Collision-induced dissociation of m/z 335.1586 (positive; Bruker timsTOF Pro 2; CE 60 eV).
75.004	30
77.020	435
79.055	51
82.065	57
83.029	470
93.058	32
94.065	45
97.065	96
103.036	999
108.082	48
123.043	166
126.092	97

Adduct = [M+H]+
Neutral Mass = 334.1504
Formula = C15H21F3N2O3
Fragments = 103.036 C5H5F2+, 83.029 C5H4F+, 77.020 C3H3F2+
Smiles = CNC(=O)C12CCOCC1CN(C(=O)C1(C(F)(F)F)CCC1)C2
